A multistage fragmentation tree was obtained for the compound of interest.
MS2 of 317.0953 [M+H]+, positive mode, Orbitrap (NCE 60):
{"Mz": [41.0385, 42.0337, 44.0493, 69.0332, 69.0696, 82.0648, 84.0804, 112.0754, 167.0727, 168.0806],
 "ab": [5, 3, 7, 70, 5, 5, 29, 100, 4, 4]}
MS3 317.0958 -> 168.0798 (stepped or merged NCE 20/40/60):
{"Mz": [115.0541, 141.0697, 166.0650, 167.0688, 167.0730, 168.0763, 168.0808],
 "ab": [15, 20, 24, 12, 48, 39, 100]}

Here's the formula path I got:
C16H17N2O3S+ -(C4H7NO3S)-> C12H10N+
FORMULA: C16H16N2O3S
SMILES: O=C1CCCN1CCN1c2cccc3cccc(c23)S1(=O)=O
